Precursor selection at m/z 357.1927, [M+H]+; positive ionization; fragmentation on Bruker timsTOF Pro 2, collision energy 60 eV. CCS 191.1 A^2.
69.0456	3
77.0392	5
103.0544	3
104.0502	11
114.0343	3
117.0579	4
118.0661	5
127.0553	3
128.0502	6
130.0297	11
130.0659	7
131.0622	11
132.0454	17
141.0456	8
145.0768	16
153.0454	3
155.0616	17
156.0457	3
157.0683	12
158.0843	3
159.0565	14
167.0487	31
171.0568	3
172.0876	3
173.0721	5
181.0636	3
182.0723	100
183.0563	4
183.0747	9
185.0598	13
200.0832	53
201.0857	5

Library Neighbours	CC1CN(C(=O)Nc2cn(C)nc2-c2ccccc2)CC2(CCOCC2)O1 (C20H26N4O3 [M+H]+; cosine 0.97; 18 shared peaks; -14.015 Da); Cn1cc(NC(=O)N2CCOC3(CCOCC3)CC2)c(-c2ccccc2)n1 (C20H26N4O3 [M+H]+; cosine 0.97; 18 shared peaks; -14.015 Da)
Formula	C19H24N4O3
Diagnostic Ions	77.0392 = phenyl
Groups	urea; benzene ring; morpholine; pyrazole
Smiles	Cn1cc(NC(=O)N2CCOC3(CCOCC3)C2)c(-c2ccccc2)n1
